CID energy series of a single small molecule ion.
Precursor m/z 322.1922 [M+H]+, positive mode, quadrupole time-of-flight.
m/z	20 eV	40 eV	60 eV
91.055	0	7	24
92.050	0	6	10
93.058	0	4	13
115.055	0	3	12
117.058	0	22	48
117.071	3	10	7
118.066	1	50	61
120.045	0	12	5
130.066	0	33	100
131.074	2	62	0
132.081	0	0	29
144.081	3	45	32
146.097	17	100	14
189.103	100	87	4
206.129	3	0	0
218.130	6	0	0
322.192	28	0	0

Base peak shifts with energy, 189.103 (C11H13N2O+) first, then 130.066 (C9H8N+) at the top of the ramp.
Fragments	189.103 C11H13N2O+, 146.097 C10H12N+, 144.081 C10H10N+, 132.081 C9H10N+, 131.074 C9H9N+, 130.066 C9H8N+, 120.045 C7H6NO+, 118.066 C8H8N+
Formula	C20H23N3O
Smiles	c1(CC2CCN(C(=O)NC3CC3c3ccccc3)C2)ccncc1
